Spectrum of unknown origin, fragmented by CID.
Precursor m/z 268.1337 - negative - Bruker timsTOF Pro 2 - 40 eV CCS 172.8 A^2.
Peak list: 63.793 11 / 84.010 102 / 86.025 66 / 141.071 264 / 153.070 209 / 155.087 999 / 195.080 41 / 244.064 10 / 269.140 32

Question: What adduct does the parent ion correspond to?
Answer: [M-H]-
Question: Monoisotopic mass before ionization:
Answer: 269.1416
Question: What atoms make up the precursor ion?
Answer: C17H18NO2-
Question: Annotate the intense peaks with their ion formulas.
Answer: 155.087 C12H11-; 153.070 C12H9-; 141.071 C11H9-
Question: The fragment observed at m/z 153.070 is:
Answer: C12H9-
Question: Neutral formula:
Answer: C17H19NO2
Question: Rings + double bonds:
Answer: 9
Question: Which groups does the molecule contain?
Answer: carboxylic acid; tertiary amine; benzene ring
Question: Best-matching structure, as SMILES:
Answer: CC(c1ccc2ccccc2c1)N(CC(=O)O)C1CC1
